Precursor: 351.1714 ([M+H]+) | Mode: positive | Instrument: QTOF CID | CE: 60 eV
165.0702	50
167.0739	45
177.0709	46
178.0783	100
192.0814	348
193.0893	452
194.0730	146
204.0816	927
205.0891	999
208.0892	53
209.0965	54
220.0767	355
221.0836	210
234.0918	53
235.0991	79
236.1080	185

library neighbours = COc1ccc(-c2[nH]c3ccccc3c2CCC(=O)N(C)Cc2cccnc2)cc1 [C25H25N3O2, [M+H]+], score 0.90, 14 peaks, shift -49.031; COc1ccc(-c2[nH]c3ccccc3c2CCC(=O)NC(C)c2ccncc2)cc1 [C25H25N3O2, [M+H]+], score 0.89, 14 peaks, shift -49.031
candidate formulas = C15H27ClF4O2 (+1.6 ppm), C21H22N2O3 (+3.1 ppm), C10H22N8O6 (-6.0 ppm), C16H31ClN2S2 (+6.9 ppm), C18H23F5O (-7.9 ppm); 55 CHNOPSFCl formulas within 10 ppm
formula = C21H22N2O3
precursor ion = C21H23N2O3+
groups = amide; methoxy; benzene ring; indole
smiles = COc1ccc(-c2[nH]c3ccccc3c2CCC(=O)N2CCCO2)cc1
